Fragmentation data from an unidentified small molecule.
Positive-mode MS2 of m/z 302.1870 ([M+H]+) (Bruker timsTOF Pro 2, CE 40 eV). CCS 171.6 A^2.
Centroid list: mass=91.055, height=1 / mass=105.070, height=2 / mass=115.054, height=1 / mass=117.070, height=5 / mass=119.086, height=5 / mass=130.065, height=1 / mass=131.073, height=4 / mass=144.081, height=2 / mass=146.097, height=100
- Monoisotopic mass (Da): 301.1790
- What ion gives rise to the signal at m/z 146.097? C10H12N+
- The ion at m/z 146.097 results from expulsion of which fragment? C7H12N2O2
- MolecularFormula: C17H23N3O2
- Functional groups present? amide; tertiary amine; benzene ring; piperidine
- Structure, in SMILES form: NC(=O)C1CCN(C(=O)CN2CCc3ccccc3C2)CC1
